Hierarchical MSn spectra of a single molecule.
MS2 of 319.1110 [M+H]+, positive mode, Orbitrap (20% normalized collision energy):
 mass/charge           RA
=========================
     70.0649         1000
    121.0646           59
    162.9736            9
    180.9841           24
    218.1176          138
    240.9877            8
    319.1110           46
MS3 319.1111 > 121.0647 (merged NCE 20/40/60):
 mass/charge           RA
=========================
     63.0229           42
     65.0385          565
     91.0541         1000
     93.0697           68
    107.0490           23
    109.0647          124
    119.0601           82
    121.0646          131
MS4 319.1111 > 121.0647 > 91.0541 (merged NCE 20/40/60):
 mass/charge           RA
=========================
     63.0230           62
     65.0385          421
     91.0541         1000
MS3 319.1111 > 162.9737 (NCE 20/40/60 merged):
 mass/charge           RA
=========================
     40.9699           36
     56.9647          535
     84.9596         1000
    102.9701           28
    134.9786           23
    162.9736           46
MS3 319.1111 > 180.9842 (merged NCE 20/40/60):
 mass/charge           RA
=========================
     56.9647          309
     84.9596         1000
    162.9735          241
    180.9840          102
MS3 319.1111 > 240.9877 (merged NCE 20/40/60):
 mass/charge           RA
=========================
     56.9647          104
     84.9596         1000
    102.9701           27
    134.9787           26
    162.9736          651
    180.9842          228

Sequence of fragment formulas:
C16H19N2O3S+ -(C8H10N2O2S)-> C8H9O+ -(CH2O)-> C7H7+
Candidate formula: C16H18N2O3S. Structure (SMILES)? COc1ccccc1CC(=O)N1CCC(Oc2nccs2)C1.
